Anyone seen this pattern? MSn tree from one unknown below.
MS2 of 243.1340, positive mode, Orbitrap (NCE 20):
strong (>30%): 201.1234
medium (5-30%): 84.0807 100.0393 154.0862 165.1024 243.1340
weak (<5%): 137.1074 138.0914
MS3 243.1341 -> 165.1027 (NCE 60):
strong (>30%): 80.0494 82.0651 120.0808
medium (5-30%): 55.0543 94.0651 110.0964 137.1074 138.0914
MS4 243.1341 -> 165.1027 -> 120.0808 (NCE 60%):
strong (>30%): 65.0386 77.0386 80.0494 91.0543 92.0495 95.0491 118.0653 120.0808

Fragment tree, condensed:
C11H19N2O4+ -(C2H6O3)-> C9H13N2O+ -(CH3NO)-> C8H10N+
PRECURSOR_TYPE: [M+H]+
Determine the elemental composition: C11H18N2O4
Can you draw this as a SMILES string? CC(=O)N(O)CCCCCN1C(=O)CCC1=O
Known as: UNII-73HDP58ZFK
